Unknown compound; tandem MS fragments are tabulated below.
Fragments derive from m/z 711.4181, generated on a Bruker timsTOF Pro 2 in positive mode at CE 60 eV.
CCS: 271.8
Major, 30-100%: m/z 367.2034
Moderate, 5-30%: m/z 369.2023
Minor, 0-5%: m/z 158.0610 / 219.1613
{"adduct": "[2M+Na]+", "formula": "C17H32N2O3S", "smiles": "CC(C)(C)CCS(=O)(=O)N1CCC(CN2CCCCC2=O)CC1"}
